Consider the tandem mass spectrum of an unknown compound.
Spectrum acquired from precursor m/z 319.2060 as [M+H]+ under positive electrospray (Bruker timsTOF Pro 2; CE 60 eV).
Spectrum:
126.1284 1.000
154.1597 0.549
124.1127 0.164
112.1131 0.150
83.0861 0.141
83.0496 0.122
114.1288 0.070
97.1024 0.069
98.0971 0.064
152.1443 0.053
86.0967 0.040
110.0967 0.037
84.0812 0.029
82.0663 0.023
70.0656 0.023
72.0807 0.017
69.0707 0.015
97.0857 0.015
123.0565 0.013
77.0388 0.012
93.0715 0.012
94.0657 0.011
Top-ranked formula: C15H30N2O3S
Tentative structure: CC1CC(C)CN(CC(C)NS(=O)(=O)CC2CCOC2)C1
Compound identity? N-[1-(3,5-dimethylpiperidin-1-yl)propan-2-yl]-1-(oxolan-3-yl)methanesulfonamide
